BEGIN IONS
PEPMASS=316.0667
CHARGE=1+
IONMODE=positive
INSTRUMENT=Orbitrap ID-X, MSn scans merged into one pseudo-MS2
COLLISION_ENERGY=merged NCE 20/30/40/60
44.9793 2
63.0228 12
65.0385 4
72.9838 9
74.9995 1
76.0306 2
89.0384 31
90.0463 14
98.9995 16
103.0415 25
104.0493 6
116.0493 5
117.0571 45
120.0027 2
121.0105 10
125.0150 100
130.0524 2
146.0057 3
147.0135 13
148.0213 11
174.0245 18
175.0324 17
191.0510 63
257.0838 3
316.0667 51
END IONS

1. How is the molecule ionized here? [M+H]+
2. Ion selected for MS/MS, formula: C16H15ClN3S+
3. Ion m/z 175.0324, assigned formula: C9H7N2S+
4. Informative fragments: 125.0150 = chlorobenzyl
5. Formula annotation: C16H14ClN3S
6. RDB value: 11
7. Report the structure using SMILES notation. Nn1cc(-c2ccccc2)nc1SCc1ccccc1Cl
